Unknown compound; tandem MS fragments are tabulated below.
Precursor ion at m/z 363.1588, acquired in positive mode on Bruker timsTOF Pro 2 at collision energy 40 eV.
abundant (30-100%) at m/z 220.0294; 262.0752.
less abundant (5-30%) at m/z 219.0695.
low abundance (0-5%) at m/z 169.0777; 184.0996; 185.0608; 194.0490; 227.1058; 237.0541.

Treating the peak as [M+H]+ leaves a neutral of 363.1588 - 1.0073 = 362.1515 Da.
Accurate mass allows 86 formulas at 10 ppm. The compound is C18H23ClN4O2 (+1.6 ppm, 9 rings plus double bonds).
Fragment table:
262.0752 C13H13ClN3O+, loss of C5H11NO
220.0294 C10H7ClN3O+, loss of C8H17NO
219.0695 C12H12ClN2+, loss of C6H12N2O2
184.0996 C12H12N2+, loss of C6H12ClN2O2
ID: CC(C)c1c(NC(=O)NC2(C)CCOC2)cnn1-c1ccccc1Cl  FORMULA: C18H23ClN4O2
